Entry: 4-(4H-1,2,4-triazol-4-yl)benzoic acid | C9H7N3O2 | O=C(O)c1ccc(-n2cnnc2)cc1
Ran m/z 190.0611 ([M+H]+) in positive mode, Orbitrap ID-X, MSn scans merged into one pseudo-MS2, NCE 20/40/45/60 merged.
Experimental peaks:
- STRONG [over 30%]: 190.0612 [C9H8N3O2+] 146.0712 [C8H8N3+] 119.0603 107.0491 [C7H7O+] 65.0385
- MEDIUM [5 to 30%]: 77.0385 [C6H5+] 148.0392 95.0491 [C6H7O+] 104.0494 51.0229 117.0572 89.0385 [C7H5+]
